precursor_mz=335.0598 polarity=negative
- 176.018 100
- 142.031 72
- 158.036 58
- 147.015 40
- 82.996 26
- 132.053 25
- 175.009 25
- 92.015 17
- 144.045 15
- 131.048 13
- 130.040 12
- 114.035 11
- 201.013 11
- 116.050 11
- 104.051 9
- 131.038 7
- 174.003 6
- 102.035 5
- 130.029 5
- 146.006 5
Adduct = [M-H]-
Neutral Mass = 336.0681
Candidate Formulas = C15H14FN2O4P (-1.3 ppm), C17H12N4O2S (-3.0 ppm), C16H14ClF5 (-9.9 ppm); 109 CHNOPSFCl formulas within 10 ppm
Formula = C17H12N4O2S
Precursor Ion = C17H11N4O2S-
Fragments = 201.013 C10H5N2OS-; 176.018 C9H6NOS-; 174.003 C9H4NOS-; 158.036 C8H4N3O-; 147.015 C8H5NS-; 130.040 C7H4N3-; 92.015 C5H2NO-; 82.996 C4H3S-
Smiles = O=C(Nc1ccc2[nH]ncc2c1)c1ccc(-c2cccs2)[nH]c1=O
Instrument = Bruker timsTOF Pro 2
Collision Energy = 60 eV
Ccs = 181.5
